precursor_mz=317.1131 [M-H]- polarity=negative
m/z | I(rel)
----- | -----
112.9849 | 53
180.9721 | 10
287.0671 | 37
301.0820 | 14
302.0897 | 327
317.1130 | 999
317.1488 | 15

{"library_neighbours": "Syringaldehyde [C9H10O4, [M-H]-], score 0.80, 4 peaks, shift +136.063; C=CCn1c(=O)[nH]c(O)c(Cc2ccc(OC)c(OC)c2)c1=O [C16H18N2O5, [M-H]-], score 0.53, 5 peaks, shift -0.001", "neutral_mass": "318.1216", "candidate_formulas": "C9H21ClF2N6S (-0.4 ppm), C19H23ClS (-1.6 ppm), C7H17F3N8OS (+1.8 ppm), C16H18N2O5 (-3.8 ppm), C8H20ClFN6O4 (-4.7 ppm); 25 CHNOPSFCl formulas within 5 ppm", "formula": "C16H18N2O5", "groups": "amide, methoxy, benzene ring, pyridine", "smiles": "COc1ccc(NC(=O)c2cc(OC)c(OC)c(OC)c2)cn1", "instrument": "Orbitrap ID-X", "collision_energy": "NCE 20"}
